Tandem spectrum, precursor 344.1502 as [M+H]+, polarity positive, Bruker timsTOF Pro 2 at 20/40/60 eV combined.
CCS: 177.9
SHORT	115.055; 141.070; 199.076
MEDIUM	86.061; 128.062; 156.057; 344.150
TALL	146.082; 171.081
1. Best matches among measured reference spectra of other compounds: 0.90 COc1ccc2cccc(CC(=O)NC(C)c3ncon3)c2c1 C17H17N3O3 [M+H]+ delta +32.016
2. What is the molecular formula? C19H21NO5
3. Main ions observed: 171.081 C12H11O+, 156.057 C11H8O+, 146.082 C6H12NO3+, 128.062 C10H8+, 86.061 C4H8NO+
4. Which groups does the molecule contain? ester; amide; methoxy; benzene ring; morpholine
5. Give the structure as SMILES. COC(=O)C1CN(C(=O)Cc2cccc3ccc(OC)cc23)CCO1
